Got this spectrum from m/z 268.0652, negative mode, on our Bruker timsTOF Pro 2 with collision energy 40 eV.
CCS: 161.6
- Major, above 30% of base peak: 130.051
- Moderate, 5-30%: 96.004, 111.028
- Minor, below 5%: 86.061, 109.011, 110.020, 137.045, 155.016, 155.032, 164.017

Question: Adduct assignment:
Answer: [M-H]-
Question: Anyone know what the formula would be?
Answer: C12H15NO4S
Question: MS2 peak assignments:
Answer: 130.051 C5H8NO3-, 111.028 C6H7S-, 96.004 C5H4S-, 86.061 C4H8NO-
Question: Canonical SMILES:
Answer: CC(C(=O)N1CCOCC1C(=O)O)c1cccs1
